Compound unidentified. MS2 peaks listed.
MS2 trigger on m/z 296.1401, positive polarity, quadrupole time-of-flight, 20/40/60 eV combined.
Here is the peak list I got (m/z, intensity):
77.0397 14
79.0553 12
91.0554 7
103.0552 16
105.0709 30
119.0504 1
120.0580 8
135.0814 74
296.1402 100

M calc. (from [M+H]+): 296.1401 - 1.0073 = 295.1328 Da
Elemental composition C17H17N3O2 (+2.5 ppm, RDBE 11), picked from 23 formulas within 10 ppm.
Diagnostic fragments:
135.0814 C9H11O+, loss of C8H7N3O
105.0709 C8H9+, loss of C9H9N3O2
103.0552 C8H7+, loss of C9H11N3O2
79.0553 C6H7+, loss of C11H11N3O2
77.0397 C6H5+, loss of C11H13N3O2; phenyl
Bond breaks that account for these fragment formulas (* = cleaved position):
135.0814 *CCc1ccc(OC)cc1
105.0709 *CCc1ccc(*)cc1
103.0552 *CCc1ccc(*)cc1
79.0553 *c1ccc(*)cc1
Compound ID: 2-{[2-(4-methoxyphenyl)ethyl]amino}-3,4-dihydroquinazolin-4-one; molecular formula C17H17N3O2; SMILES COc1ccc(CCNc2nc3ccccc3c(=O)[nH]2)cc1
